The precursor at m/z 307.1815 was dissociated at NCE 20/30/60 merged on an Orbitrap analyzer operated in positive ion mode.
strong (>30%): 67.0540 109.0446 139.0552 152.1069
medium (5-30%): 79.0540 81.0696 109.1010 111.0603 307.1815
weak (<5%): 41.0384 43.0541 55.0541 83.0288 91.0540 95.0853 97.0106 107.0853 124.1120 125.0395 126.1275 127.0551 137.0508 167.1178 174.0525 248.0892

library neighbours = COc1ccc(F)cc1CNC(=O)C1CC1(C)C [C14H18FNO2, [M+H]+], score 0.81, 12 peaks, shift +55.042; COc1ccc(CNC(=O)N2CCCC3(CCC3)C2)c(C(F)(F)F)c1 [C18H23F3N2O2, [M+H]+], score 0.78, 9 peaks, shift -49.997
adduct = [M+H]+
formula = C17H23FN2O2
precursor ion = C17H24FN2O2+
fragments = 152.1069 C9H14NO+; 139.0552 C8H8FO+; 67.0540 C5H7+
diagnostic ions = 109.0446 = fluorobenzyl
smiles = COc1ccc(F)cc1CNC(=O)N1CCC2(CCC2)CC1
